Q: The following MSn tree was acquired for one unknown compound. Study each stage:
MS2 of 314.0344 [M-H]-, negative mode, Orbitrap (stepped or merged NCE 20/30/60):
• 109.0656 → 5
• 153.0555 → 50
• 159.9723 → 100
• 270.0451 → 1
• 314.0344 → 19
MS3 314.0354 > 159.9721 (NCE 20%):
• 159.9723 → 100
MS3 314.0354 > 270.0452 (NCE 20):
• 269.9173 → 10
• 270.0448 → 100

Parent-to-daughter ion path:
C14H14Cl2NO3- -(C8H10O3)-> C6H4Cl2N-
C14H14Cl2NO3- -(CO2)-> C13H14Cl2NO-
{"formula": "C14H15Cl2NO3", "smiles": "c1(Cl)cc(Cl)cc(NC(=O)C2CCCCC2C(=O)O)c1", "name": "(1R,2S)-VU0155041"}
